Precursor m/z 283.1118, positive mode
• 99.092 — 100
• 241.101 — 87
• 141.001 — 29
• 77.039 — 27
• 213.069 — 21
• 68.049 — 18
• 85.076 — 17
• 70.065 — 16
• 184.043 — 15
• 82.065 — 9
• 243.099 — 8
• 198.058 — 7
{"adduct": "[M+H]+", "neutral_mass": "282.1038", "formula": "C13H18N2O3S", "precursor_ion": "C13H19N2O3S+", "neutral_losses": "C2H2O (ketene) to 241.101", "smiles": "CC(=O)N1CCCN(S(=O)(=O)c2ccccc2)CC1", "instrument": "Bruker timsTOF Pro 2", "collision_energy": "40 eV", "ccs": "157.1"}
